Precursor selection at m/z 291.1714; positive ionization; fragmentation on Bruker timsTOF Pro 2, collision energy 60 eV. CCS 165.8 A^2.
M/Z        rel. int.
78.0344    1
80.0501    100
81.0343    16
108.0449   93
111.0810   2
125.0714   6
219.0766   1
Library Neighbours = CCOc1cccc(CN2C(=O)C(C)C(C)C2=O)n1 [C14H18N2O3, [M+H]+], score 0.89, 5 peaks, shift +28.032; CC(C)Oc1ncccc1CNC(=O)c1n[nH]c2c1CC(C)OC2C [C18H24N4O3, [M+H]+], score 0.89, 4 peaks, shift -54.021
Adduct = [M+H]+
Candidate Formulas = C14H27O4P (-2.0 ppm), C16H22N2O3 (+3.7 ppm), C10H23N6O2P (+7.3 ppm), C11H20F2N6O (-8.8 ppm); 16 CHNOPSFCl formulas within 10 ppm
Formula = C16H22N2O3
Smiles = CCOc1cccc(CN2C(=O)CC(CC)(CC)C2=O)n1
